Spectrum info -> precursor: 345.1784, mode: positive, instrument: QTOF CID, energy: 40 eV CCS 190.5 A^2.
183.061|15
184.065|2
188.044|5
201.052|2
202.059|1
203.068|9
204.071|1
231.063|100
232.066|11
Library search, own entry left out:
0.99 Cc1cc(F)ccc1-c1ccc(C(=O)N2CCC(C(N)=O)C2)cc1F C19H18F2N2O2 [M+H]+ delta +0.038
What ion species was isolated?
[M+H]+
How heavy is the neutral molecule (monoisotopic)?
344.1700
Formulas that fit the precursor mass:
C20H22F2N2O (+3.2 ppm), C19H24N2O4 (-7.2 ppm), C10H26FN6O4P (-7.5 ppm); 47 CHNOPSFCl formulas within 10 ppm
What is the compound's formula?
C20H22F2N2O
Candidate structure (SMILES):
CNCC1CCN(C(=O)c2ccc(-c3ccc(F)cc3C)c(F)c2)C1
